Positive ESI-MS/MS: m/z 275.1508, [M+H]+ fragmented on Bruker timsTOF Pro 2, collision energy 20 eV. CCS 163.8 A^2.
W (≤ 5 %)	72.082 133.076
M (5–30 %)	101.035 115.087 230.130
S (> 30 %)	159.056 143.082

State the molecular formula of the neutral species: C14H18N4O2. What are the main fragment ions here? 230.130 C13H16N3O+; 159.056 C9H7N2O+; 115.087 C5H11N2O+. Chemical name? 2-{[3-(4-methylphenyl)-1,2,4-oxadiazol-5-yl](propyl)amino}acetamide. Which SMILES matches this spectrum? CCCN(CC(N)=O)c1nc(-c2ccc(C)cc2)no1.
